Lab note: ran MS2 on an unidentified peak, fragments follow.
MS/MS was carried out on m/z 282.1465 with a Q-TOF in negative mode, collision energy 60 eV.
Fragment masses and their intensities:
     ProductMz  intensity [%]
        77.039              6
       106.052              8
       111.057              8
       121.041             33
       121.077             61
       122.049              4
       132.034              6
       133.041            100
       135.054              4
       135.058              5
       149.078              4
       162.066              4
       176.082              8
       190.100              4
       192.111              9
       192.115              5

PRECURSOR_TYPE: [M-H]-. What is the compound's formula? C13H21N3O4. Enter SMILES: CN(CC(O)CO)C(=O)c1c[nH]nc1C1CCOCC1.
